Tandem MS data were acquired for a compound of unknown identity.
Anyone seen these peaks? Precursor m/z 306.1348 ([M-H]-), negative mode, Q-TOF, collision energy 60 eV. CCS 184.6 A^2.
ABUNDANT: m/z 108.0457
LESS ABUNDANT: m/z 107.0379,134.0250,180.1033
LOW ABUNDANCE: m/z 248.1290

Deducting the [M-H]- adduct from the precursor gives 306.1348 + 1.0073 = 307.1421 Da.
Mass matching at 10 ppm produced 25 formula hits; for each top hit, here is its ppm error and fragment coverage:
C16H21NO5 +0.3 ppm, 100%
C17H17N5O -4.0 ppm, 100%
C9H19ClFN9 -5.0 ppm, 100%
C12H17N7O3 +9.1 ppm, 100%
Equal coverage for C16H21NO5 and C17H17N5O in the MS/MS; the formula we report is C16H21NO5 (+0.3 ppm, RDBE 7).
Here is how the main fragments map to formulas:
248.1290 C14H18NO3-, loss of C2H2O2
180.1033 C10H14NO2-, loss of C6H6O3
134.0250 C7H4NO2-, loss of C9H16O3
108.0457 C6H6NO-, loss of C10H14O4
107.0379 C6H5NO-, loss of C10H15O4
Fragment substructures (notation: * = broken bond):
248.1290 *Oc1cccc(NC(=O)C(C)C2CCOCC2)c1
180.1033 *COc1cccc(NC(=O)C(*)C)c1
134.0250 *Oc1cccc(NC(*)=O)c1
108.0457 *Nc1cccc(O*)c1
Spectrum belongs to 2-{3-[2-(oxan-4-yl)propanamido]phenoxy}acetic acid (C16H21NO5); structure given as CC(C(=O)Nc1cccc(OCC(=O)O)c1)C1CCOCC1.
